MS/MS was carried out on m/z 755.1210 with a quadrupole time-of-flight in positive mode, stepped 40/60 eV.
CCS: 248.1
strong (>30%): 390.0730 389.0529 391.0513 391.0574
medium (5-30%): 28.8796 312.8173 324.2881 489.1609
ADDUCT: [2M+Na]+
FORMULA: C16H16Cl2N4O2
PRECURSOR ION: C32H32Cl4N8NaO4+
